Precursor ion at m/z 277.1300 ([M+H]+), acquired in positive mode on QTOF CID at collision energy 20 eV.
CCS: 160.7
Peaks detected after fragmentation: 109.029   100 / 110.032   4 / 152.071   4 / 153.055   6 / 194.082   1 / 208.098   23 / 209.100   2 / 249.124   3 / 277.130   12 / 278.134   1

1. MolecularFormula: C13H16N4O3
2. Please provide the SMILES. O=C(c1cocc1C)N1CCOC(Cn2ccnn2)C1
3. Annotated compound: 4-(4-methylfuran-3-carbonyl)-2-[(1H-1,2,3-triazol-1-yl)methyl]morpholine
